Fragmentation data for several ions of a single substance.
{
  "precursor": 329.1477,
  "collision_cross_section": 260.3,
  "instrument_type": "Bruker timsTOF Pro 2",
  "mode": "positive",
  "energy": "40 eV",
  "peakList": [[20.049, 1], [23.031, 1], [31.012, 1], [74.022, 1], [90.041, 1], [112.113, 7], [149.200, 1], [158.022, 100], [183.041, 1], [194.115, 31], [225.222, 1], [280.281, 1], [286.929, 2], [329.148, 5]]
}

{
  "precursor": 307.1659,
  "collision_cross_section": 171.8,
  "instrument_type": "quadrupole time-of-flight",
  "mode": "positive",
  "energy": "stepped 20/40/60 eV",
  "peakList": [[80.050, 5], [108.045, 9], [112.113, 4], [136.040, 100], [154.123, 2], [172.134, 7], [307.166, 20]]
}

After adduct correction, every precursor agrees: 306.1585 from 329.1477 as [M+Na]+; 306.1586 from 307.1659 as [M+H]+.
FORMULA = C16H22N2O4
FRAGMENTS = from the [M+Na]+ precursor, 194.115 C9H17NNaO2+, 158.022 C7H5NNaO2+, 112.113 C7H14N+
SMILES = Cc1ccc(C(=O)OCC(=O)N2CCCCCCC2)c(=O)[nH]1
